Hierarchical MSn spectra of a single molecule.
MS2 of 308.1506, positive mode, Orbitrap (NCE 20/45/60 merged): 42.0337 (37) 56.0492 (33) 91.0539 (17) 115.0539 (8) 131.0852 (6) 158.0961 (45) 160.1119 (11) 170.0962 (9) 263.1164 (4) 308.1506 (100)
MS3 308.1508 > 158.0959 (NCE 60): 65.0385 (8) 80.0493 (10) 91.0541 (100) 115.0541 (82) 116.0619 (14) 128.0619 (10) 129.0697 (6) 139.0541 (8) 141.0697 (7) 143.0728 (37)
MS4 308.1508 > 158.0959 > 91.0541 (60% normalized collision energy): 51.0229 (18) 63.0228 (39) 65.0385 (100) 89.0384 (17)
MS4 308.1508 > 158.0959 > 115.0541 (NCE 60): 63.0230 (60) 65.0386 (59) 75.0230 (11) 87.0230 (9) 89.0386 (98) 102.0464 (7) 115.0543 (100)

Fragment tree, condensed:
C17H18N5O+ -(C6H6N4O)-> C11H12N+ -(C4H5N)-> C7H7+
C17H18N5O+ -(C6H6N4O)-> C11H12N+ -(C2H5N)-> C9H7+
- Adduct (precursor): [M+H]+
- Write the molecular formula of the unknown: C17H17N5O
- Putative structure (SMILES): n1c(-c2ccncn2)noc1C1(c2ccccc2)CCNCC1
